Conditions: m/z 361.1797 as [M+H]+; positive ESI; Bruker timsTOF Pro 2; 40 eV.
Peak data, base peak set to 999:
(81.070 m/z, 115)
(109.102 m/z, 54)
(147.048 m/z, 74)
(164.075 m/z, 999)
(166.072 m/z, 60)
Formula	C16H28N2O5S
Smiles	CC(NC(=O)NCC1CCCCS1(=O)=O)C1CC(C(=O)O)C1(C)C
